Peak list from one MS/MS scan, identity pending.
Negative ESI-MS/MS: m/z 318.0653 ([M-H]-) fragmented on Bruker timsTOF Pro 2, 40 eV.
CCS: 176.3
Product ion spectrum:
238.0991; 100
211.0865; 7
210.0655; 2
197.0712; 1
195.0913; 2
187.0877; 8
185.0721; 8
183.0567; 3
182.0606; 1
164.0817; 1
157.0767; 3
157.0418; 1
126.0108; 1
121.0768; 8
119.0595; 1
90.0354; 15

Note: [M-H]- assumed; M = 318.0653 + 1.0073 = 319.0726 Da.
Mass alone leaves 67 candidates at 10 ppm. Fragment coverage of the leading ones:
C15H14ClN3O3 +0.7 ppm, 100%
C14H14N3O4P +1.2 ppm, 100%
C9H15ClN7O2P +3.9 ppm, 100%
Fragment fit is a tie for C15H14ClN3O3 and C14H14N3O4P. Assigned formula C15H14ClN3O3 (+0.7 ppm, RDBE 10).
Candidate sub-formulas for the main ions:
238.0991 C14H12N3O-, loss of CHClO2
121.0768 C7H9N2-, loss of C8H4ClNO3
90.0354 C6H4N-, loss of C9H9ClN2O3
Structure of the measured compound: 3-chloro-5-(4,5,6,7-tetrahydro-1H-indazole-3-amido)benzoic acid, C15H14ClN3O3, O=C(O)c1cc(Cl)cc(NC(=O)c2n[nH]c3c2CCCC3)c1.
